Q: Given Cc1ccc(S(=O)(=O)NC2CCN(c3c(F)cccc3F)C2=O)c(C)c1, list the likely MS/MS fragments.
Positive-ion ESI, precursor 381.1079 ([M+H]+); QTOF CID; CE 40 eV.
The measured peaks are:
105.071 / 100; 142.047 / 23 (C7H6F2N+); 125.043 / 22; 91.055 / 12 (C7H7+); 79.055 / 9; 103.055 / 9; 153.038 / 8; 77.039 / 7; 211.069 / 3 (C10H9F2N2O+); 169.033 / 3
CCS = 184.0
